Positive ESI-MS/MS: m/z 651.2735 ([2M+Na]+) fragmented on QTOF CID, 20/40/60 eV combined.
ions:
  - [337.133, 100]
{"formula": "C18H19FN2O2"}
